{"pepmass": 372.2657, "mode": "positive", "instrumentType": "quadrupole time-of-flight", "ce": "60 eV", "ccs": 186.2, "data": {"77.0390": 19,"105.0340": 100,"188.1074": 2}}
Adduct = [M+H]+
Formula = C22H33N3O2
Smiles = CN(C)CCC1CCN(C(=O)C2CCCCN2C(=O)c2ccccc2)CC1
